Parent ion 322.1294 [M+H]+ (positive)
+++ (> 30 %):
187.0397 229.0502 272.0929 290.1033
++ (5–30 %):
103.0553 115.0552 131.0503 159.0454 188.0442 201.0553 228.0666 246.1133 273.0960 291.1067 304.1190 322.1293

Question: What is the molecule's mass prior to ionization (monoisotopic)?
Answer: 321.1212
Question: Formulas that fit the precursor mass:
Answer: C16H19NO6 (+2.8 ppm), C11H20ClN5O4 (+5.4 ppm), C10H20N5O5P (+6.0 ppm); 43 CHNOPSFCl formulas within 10 ppm
Question: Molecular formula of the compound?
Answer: C16H19NO6
Question: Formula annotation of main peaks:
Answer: 290.1033 C15H16NO5+, 272.0929 C15H14NO4+, 246.1133 C14H16NO3+, 229.0502 C13H9O4+, 187.0397 C11H7O3+, 159.0454 C10H7O2+, 131.0503 C9H7O+, 103.0553 C8H7+
Question: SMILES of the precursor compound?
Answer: COCCN1C(=O)CCC(C(=O)O)C1c1cccc2c1OCO2
Question: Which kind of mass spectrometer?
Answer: Bruker timsTOF Pro 2
Question: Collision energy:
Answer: 20/40/60 eV combined
Question: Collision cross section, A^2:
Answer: 167.5
